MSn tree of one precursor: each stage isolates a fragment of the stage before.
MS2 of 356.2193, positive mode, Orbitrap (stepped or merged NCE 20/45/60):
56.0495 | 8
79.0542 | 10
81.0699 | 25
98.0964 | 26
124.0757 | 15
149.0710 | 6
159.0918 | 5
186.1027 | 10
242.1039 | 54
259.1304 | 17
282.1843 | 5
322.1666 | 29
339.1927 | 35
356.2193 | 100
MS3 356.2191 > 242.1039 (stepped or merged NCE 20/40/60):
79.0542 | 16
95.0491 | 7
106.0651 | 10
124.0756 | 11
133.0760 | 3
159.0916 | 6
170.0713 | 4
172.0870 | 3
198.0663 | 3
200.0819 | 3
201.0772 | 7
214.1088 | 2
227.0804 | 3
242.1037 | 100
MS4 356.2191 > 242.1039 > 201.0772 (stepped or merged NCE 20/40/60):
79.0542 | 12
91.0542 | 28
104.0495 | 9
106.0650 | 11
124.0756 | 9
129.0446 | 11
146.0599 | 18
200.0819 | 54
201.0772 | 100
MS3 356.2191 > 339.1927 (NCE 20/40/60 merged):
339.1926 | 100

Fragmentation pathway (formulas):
C18H26N7O+ -(C6H14N2)-> C12H12N5O+ -(C2H3N)-> C10H9N4O+
C18H26N7O+ -(H3N)-> C18H23N6O+
1. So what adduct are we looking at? [M+H]+
2. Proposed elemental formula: C18H25N7O
3. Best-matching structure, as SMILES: C1CCCC(N)C1Nc1cc(Nc2ccc(C)c(C)n2)c(C(N)=O)nn1
